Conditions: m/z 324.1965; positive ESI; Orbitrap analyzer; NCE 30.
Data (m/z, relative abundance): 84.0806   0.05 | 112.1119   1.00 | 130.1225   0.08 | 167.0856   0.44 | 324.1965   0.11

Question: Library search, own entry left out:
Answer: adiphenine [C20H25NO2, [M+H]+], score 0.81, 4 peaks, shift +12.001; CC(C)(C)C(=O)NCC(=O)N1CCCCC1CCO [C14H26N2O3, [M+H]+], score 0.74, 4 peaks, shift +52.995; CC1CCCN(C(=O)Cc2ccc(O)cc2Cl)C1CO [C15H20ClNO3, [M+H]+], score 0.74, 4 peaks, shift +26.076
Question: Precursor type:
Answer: [M+H]+
Question: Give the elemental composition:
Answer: C21H25NO2
Question: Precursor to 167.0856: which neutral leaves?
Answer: C8H15NO2
Question: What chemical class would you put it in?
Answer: Benzene and substituted derivatives / Diphenylmethanes
Question: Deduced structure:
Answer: CCN1CCCC(OC(=O)C(c2ccccc2)c2ccccc2)C1
Question: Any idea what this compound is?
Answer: piperidolate
